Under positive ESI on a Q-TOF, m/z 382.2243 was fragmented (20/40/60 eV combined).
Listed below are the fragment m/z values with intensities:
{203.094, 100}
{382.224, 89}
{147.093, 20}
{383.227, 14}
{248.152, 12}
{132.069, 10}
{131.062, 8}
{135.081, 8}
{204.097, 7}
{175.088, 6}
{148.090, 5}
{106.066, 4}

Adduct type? [M+H]+. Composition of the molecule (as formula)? C21H27N5O2. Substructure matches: amide; methoxy; benzene ring; pyrazole. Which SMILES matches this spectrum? c1(C)c(-c2cc(C(=O)N(CC)C(C)c3cccc(OC)c3)[nH]n2)c(C)nn1C.
